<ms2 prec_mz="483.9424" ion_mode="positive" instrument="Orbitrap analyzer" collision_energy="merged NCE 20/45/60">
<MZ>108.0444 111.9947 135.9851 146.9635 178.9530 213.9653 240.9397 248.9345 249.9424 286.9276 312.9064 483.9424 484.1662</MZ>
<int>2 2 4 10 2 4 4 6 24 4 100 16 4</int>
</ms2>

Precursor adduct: [M+H]+
Formula: C18H11Cl2N3O3S3
Fragment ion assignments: 312.9064 C11H3Cl2N2OS2+, 286.9276 C10H5Cl2N2S2+, 248.9345 C10H2ClN2S2+
Enter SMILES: CS(=O)(=O)c1ccc(NC(=O)c2cc(C#N)c(Sc3c(Cl)cncc3Cl)s2)cc1
